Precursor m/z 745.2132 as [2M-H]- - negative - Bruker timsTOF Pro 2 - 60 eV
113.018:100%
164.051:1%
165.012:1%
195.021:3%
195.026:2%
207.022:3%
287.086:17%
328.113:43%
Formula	C18H19N3O4S
Name	2-({[1-(2,3-dimethylphenyl)-5-oxopyrrolidin-3-yl]formamido}methyl)-1,3-thiazole-4-carboxylic acid
Smiles	Cc1cccc(N2CC(C(=O)NCc3nc(C(=O)O)cs3)CC2=O)c1C
